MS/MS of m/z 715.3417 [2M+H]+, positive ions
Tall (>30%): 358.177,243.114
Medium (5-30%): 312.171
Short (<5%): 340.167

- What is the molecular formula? C19H23N3O4
- Propose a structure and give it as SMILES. CC(C)(C)Cc1nc(-c2cccc(C(=O)N3CCCC3C(=O)O)c2)no1
- Instrument: Bruker timsTOF Pro 2
- CE: stepped 20/40/60 eV
- CCS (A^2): 268.4
